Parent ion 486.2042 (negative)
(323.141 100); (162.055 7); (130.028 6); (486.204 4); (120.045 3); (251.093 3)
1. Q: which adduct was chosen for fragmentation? [M-H]-
2. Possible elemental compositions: C17H31F6N3O6 (-0.5 ppm), C16H29F4N9O2S (+2.8 ppm), C26H26FN7O2 (-3.5 ppm); 111 CHNOPSFCl formulas within 5 ppm
3. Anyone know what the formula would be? C26H26FN7O2
4. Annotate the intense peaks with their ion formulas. 323.141 C17H16FN6-; 251.093 C14H11N4O-; 162.055 C9H8NO2-; 120.045 C7H6NO-
5. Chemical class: Organoheterocyclic compounds > Diazinanes > Piperazines
6. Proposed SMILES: C=CC(=O)Nc1cccc(Oc2nc(Nc3ccc(N4CCN(C)CC4)c(F)c3)nc3[nH]ccc23)c1
7. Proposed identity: Avitinib
8. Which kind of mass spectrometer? Orbitrap ID-X
9. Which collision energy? 45% (normalized)
